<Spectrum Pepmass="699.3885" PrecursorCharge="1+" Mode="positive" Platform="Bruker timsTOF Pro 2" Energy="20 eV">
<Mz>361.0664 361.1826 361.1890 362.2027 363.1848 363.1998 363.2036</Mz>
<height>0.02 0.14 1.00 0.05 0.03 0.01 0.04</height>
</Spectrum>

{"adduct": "[2M+Na]+", "formula": "C21H26N2O2"}
